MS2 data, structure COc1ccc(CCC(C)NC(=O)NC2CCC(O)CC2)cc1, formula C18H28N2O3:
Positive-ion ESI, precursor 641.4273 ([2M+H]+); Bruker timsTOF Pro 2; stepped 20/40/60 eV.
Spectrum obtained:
	[81.070,3]
	[116.107,6]
	[121.065,36]
	[163.112,6]
	[180.139,39]
	[321.217,100]
